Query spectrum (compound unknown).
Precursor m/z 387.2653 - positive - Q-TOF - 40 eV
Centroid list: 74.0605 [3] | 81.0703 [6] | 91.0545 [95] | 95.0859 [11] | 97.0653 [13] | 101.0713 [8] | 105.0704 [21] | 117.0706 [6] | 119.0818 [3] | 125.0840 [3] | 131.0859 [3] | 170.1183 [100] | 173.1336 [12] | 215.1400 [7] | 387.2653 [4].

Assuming [M+H]+, what neutral mass results? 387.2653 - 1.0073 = 386.2580 Da.
Considering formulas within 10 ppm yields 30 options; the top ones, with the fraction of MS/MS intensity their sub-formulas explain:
C16H34N8OS +1.0 ppm, 99%
C23H34N2O3 +2.8 ppm, 100%
C17H35N6O2P +5.5 ppm, 98%
C16H31FN8O2 +6.8 ppm, 98%
Going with C23H34N2O3 here - most fragments fit it, +2.8 ppm off, RDBE 8.
Fragment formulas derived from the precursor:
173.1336 C13H17+, loss of C10H18N2O3
170.1183 C9H16NO2+, loss of C14H19NO
105.0704 C8H9+, loss of C15H26N2O3
97.0653 C6H9O+, loss of C17H26N2O2
91.0545 C7H7+, loss of C16H28N2O3; benzyl/tropylium
The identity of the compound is O=C(CN1CCOC2(CCOCC2)C1)NC(c1ccccc1)C1CCCCC1, formula C23H34N2O3.
